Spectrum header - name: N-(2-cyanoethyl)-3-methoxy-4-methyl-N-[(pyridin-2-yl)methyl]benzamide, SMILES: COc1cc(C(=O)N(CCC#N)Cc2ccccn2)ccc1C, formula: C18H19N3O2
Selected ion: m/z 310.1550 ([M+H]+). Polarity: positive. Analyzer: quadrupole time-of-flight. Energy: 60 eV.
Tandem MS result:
SMALL PEAKS, below 5% | 65.039 93.070
MID-SIZE PEAKS, 5-30% | 77.039 105.034 106.042 121.065 149.060
BIG PEAKS, above 30% of base peak | 91.055
